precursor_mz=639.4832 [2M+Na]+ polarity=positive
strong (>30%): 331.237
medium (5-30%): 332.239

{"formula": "C18H32N2O2", "precursor_ion": "C36H64N4NaO4+", "fragments": "331.237 C18H32N2NaO2+", "rdbe": "4", "instrument": "Bruker timsTOF Pro 2", "collision_energy": "60 eV", "ccs": "247.1"}
